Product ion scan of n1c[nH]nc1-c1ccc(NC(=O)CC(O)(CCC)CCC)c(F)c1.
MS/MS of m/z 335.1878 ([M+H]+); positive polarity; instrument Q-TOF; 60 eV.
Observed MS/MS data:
S [30-100%]: 110.041 137.052 152.062 163.031 163.054 178.042 179.074 205.053. M [5-30%]: 108.025 125.052 132.056 136.044 150.040 176.062 177.071 203.073.
Collision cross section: 190.4
